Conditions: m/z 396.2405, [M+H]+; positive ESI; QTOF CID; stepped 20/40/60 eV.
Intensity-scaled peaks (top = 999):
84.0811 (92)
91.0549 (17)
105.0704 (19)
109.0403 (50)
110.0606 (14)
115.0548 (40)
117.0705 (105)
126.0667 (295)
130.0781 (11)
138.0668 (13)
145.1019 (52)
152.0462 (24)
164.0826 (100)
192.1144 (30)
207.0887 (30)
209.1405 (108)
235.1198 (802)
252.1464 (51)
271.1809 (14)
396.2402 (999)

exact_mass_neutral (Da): 395.2321
Best-matching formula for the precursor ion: C22H30N5O2+
For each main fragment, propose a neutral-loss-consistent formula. 252.1464 C11H18N5O2+; 235.1198 C11H15N4O2+; 209.1405 C10H17N4O+; 164.0826 C8H10N3O+; 145.1019 C11H13+; 126.0667 C5H8N3O+; 117.0705 C9H9+; 84.0811 C5H10N+
Give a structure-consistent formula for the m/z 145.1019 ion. C11H13+
Which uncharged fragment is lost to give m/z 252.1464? C11H12
Peaks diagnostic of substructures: 84.0811 = tetrahydropyridinium (piperidine type)
What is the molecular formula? C22H29N5O2
Degree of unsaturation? 11
Substructures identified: methoxy; urea; benzene ring; piperidine; pyrimidine
Output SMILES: N(CC1(c2ccccc2C)CC1)C(=O)N1CCC(Nc2nccc(OC)n2)CC1
